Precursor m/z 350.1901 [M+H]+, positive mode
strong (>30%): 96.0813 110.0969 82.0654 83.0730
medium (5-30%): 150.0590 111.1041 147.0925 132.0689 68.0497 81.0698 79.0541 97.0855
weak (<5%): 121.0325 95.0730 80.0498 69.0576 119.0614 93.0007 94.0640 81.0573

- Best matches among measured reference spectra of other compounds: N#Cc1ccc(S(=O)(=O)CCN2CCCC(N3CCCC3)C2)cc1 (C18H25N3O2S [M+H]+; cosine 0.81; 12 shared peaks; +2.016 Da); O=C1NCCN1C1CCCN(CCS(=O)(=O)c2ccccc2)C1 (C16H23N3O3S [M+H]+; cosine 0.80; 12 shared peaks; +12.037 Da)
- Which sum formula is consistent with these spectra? C18H27N3O2S
- Major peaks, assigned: 150.0590 C5H12NO2S+; 110.0969 C7H12N+; 96.0813 C6H10N+; 83.0730 C5H9N+; 82.0654 C5H8N+
- Connectivity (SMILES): CCc1nc2ccccc2n1C1CCN(CCS(=O)(=O)CC)CC1
- State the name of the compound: 1-{1-[2-(ethanesulfonyl)ethyl]piperidin-4-yl}-2-ethyl-1H-1,3-benzodiazole
- Instrument: Bruker timsTOF Pro 2
- Energy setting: 60 eV
- Collision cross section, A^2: 182.6
